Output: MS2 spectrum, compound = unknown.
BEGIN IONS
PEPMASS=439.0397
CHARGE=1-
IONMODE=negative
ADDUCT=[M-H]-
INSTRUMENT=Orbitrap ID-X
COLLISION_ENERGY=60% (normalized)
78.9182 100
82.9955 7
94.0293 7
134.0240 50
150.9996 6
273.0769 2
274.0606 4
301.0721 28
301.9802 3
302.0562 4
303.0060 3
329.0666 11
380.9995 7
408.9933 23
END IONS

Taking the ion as [M-H]-, the neutral mass is 439.0397 + 1.0073 = 440.0470 Da.
Elemental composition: C20H17BrN4O3, -3.2 ppm, RDBE 14.
Formulas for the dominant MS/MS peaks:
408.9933 C18H10BrN4O3-, loss of C2H6
380.9995 C17H10BrN4O2-, loss of C3H6O
134.0240 C7H4NO2-, loss of C13H12BrN3O
78.9182 Br-, loss of C20H16N4O3; bromide
Substructures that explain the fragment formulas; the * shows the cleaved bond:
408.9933 *Oc1ccc(Nc2c(-c3ccccc3O)nc3cnc(Br)cn23)cc1O*
Everything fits 2-{6-bromo-3-[(3,4-dimethoxyphenyl)amino]imidazo[1,2-a]pyrazin-2-yl}phenol, C20H17BrN4O3, SMILES COc1ccc(Nc2c(-c3ccccc3O)nc3cnc(Br)cn23)cc1OC.
